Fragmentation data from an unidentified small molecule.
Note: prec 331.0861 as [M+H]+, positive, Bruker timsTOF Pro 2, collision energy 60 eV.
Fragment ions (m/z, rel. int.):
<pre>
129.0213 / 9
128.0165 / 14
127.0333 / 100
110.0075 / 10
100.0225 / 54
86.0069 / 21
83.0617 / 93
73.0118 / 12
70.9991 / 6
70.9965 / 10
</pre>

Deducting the [M+H]+ adduct from the precursor gives 331.0861 - 1.0073 = 330.0788 Da.
formula_candidates=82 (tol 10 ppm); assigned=C15H14N4O3S; error=+0.5 ppm; rdbe=11
Explained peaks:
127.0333 C5H7N2S+, loss of C10H8N2O3
110.0075 C5H4NS+, loss of C10H11N3O3
100.0225 C4H6NS+, loss of C11H9N3O3
86.0069 C3H4NS+, loss of C12H11N3O3
Which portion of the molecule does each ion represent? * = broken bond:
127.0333 *Cc1csc(N(*)C)n1
100.0225 *Cc1csc(*)n1
86.0069 *c1csc(*)n1
This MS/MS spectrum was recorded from CC(=O)N(C)c1nc(Cn2c(-c3ccccc3)noc2=O)cs1, which has the formula C15H14N4O3S.
